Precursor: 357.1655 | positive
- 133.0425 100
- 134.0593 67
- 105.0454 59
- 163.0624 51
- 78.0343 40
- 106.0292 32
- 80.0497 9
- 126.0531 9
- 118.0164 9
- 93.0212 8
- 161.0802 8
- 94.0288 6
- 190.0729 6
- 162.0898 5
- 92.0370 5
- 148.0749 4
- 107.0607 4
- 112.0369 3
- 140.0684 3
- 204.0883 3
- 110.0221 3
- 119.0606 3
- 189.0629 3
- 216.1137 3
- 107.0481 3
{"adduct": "[M+H]+", "neutral_mass": "356.1572", "candidate_formulas": "C12H29ClN6S2 (-0.4 ppm), C15H19F3N6O (+2.8 ppm), C12H20N8O5 (+7.2 ppm), C22H25FOS (-7.8 ppm); 67 CHNOPSFCl formulas within 10 ppm", "formula": "C15H19F3N6O", "precursor_ion": "C15H20F3N6O+", "fragments": "163.0624 C7H7N4O+; 134.0593 C8H8NO+; 126.0531 C4H7F3N+; 80.0497 C5H6N+; 78.0343 C5H4N+", "groups": "amide; tertiary amine; pyridine; trifluoromethyl", "smiles": "CC1CN(CC(F)(F)F)CCN(C(=O)c2cnc3c(c2)nnn3C)C1", "instrument": "Bruker timsTOF Pro 2", "collision_energy": "60 eV", "ccs": "178.8"}
